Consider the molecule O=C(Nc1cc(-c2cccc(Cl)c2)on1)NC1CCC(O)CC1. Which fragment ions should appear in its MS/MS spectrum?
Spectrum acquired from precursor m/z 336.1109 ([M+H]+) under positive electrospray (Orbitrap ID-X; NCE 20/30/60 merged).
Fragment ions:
intense: 195.0319 [C9H8ClN2O+] / 238.0378 [C10H9ClN3O2+]
moderate: 69.9923 / 79.0542 [C6H7+] / 81.0698 [C6H9+] / 125.0152 [C7H6Cl+] / 133.0522 / 138.9946 / 140.0261 / 150.0105 [C8H5ClN+] / 221.0114 [C10H6ClN2O2+] / 336.1108 [C16H19ClN3O3+]
faint: 113.0152 [C6H6Cl+] / 117.0573 [C8H7N+] / 132.0683 [C8H8N2+] / 160.0631 / 166.0293 / 167.0371 [C8H8ClN2+] / 168.0212 / 196.0161
